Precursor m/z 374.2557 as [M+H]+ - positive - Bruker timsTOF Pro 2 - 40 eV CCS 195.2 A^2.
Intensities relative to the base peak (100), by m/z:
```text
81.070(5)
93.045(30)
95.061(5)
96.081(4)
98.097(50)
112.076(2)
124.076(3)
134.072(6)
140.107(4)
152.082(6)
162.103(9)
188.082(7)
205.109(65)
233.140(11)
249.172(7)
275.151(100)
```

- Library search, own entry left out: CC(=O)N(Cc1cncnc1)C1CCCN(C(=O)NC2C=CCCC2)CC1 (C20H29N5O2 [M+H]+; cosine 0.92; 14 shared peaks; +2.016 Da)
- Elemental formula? C20H31N5O2
- Determine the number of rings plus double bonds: 8
- Translate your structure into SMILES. c1(CN(C(C)=O)C2CCCN(C(=O)NCC3CCCC3)CC2)cncnc1
- Proposed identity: N-(cyclopentylmethyl)-4-{N-[(pyrimidin-5-yl)methyl]acetamido}azepane-1-carboxamide
